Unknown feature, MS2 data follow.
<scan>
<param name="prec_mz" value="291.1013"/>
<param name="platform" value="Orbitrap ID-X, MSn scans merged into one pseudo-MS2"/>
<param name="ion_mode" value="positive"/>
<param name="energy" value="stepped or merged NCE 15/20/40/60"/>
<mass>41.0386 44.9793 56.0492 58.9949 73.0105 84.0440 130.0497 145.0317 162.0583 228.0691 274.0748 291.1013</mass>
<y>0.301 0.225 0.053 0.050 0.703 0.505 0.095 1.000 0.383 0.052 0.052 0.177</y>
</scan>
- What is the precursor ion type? [M+H]+
- Theoretical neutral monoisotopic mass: 290.0936
- Parent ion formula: C11H19N2O5S+
- Candidate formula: C11H18N2O5S
- In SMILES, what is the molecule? C=CCSCC(NC(=O)CCC(N)C(=O)O)C(=O)O
- Title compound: gamma-Glutamyl-S-allylcysteine
